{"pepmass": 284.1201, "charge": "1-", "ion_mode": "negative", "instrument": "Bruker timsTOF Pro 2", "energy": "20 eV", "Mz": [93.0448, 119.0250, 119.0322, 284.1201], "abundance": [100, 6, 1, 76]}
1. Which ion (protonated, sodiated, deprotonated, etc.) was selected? [M-H]-
2. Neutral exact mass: 285.1277
3. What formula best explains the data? C16H16FN3O
4. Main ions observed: 119.0250 C6H3N2O-; 93.0448 C5H5N2-
5. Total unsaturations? 10
6. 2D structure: O=C(Nc1cccnc1)N1CCC(c2cccc(F)c2)C1
7. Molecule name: 3-(3-fluorophenyl)-N-(pyridin-3-yl)pyrrolidine-1-carboxamide
